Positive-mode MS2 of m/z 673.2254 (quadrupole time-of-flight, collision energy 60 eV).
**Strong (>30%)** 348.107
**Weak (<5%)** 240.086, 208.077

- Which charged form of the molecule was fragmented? [2M+Na]+
- Which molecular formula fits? C16H15N5O3
- Formula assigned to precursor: C32H30N10NaO6+
- Output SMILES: Cc1ccnc2nc(C(=O)NCC3COc4ccccc4O3)nn12
- Proposed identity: N-[(2,3-dihydro-1,4-benzodioxin-2-yl)methyl]-7-methyl-[1,2,4]triazolo[1,5-a]pyrimidine-2-carboxamide
